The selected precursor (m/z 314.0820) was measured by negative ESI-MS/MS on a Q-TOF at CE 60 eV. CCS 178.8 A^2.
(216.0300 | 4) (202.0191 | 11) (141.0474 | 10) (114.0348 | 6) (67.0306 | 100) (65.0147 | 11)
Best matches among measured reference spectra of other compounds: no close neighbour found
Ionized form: [M-H]-
Monoisotopic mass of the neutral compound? 315.0887
Candidate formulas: C18H15F2NS (-0.2 ppm), C15H14ClN5O (+1.9 ppm), C13H18NO6P (+6.7 ppm), C12H14FN3O6 (+8.3 ppm); 56 CHNOPSFCl formulas within 10 ppm
Identify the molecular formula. C15H14ClN5O
Which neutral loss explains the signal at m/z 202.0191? C5H8N2O
Structural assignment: c1cncn1CCNC(=O)c1cc(-c2ccccc2Cl)[nH]n1
